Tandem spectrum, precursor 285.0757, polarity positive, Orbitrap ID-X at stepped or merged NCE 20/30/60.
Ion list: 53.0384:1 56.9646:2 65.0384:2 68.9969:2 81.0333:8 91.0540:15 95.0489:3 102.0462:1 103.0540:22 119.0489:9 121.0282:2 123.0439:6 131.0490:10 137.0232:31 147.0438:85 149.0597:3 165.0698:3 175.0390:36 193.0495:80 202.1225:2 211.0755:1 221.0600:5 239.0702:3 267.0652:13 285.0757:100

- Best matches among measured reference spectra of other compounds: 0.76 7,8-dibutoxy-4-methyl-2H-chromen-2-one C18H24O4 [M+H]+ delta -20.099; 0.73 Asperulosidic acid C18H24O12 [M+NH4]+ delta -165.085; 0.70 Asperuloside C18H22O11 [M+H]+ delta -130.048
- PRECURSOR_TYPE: [M+H]+
- Predicted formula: C16H12O5
- Note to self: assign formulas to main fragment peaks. 193.0495 C10H9O4+; 175.0390 C10H7O3+; 147.0438 C9H7O2+
- Are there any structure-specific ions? 147.0438 = coumaroyl acylium, 91.0540 = benzyl/tropylium
- Likely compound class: Phenylpropanoids and polyketides / Homoisoflavonoids
- Give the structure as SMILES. O=C1C(=Cc2ccc(O)c(O)c2)COc2cc(O)ccc21
- Compound: Sappanone a
